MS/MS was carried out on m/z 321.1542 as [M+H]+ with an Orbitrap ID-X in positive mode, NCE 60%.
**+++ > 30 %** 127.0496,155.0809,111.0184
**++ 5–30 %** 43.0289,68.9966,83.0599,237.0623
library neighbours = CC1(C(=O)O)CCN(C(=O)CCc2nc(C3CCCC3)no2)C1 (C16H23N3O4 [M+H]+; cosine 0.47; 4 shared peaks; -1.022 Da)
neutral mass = 320.1485
candidate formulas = C15H23ClF2N2O (+0.7 ppm), C13H19F3N4O2 (+2.9 ppm), C15H20N4O4 (-4.8 ppm); 17 CHNOPSFCl formulas within 5 ppm
formula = C15H20N4O4
precursor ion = C15H21N4O4+
fragments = 155.0809 C7H11N2O2+, 127.0496 C5H7N2O2+, 83.0599 C4H7N2+
groups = ester; pyrazole; pyrimidine
smiles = CCOC(=O)c1cnn(-c2nc(OCC)cc(OCC)n2)c1C
